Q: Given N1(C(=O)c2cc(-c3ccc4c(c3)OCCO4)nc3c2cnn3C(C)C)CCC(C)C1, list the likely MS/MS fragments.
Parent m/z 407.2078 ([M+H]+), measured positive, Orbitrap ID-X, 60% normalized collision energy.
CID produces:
69.0694  12%; 84.0802  17%; 187.0750  6%; 198.0656  35%; 201.1131  6%; 210.0549  16%; 224.0452  23%; 226.0608  9%; 226.0860  18%; 252.0764  61%; 253.0841  6%; 254.0919  100%; 280.0715  7%; 282.0871  14%; 309.1345  45%; 365.1604  38%
